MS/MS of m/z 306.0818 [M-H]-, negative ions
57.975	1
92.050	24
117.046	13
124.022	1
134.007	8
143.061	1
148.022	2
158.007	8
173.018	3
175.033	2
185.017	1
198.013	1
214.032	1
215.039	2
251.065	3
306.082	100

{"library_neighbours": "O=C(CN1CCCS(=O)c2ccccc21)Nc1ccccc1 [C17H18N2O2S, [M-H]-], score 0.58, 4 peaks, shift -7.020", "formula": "C16H13N5S", "precursor_ion": "C16H12N5S-", "smiles": "Nc1[nH]nc(Nc2ccccc2)c1-c1nc2ccccc2s1", "instrument": "Orbitrap ID-X", "collision_energy": "stepped or merged NCE 20/60"}
